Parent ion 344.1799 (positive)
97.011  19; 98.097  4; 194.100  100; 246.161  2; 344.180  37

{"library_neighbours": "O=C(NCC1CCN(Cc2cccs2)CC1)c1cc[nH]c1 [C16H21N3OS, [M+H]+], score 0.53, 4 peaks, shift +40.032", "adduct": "[M+H]+", "formula": "C19H25N3OS", "smiles": "c1ccsc1CN1CCC(CNCc2ccc(C(N)=O)cc2)CC1", "instrument": "Bruker timsTOF Pro 2", "collision_energy": "20 eV", "ccs": "176.1"}
